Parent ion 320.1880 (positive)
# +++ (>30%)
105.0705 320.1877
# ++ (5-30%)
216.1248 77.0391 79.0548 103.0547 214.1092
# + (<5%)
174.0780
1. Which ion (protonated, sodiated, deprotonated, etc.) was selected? [M+H]+
2. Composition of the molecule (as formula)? C19H21N5
3. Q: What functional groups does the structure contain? benzene ring; pyridine; pyrrolidine
4. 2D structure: Cc1ccccc1Cn1c(-c2ccccn2)nnc1N1CCCC1
5. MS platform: Bruker timsTOF Pro 2
6. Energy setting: stepped 20/40/60 eV
7. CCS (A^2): 174.8
